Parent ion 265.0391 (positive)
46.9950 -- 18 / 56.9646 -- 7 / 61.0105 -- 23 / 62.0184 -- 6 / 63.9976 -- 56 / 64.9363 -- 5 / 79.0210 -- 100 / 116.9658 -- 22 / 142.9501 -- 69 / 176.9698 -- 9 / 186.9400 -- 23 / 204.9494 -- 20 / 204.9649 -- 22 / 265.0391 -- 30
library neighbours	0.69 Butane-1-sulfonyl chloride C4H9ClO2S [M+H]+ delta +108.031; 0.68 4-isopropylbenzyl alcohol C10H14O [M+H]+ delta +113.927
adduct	[M+Na]+
formula	C10H8F2N2O3
rdbe	7
instrument	Orbitrap ID-X, MSn scans merged into one pseudo-MS2
collision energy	NCE 20/30/40/60 merged
